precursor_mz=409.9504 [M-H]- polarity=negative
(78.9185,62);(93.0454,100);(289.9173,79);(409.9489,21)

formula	C15H15Br2N3O
diagnostic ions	78.9185 = bromide
class	Benzene and substituted derivatives
smiles	CC(C)c1cc(Br)c(NC(=O)Nc2cccnc2)c(Br)c1
instrument	Orbitrap ID-X
collision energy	stepped or merged NCE 15/20/60
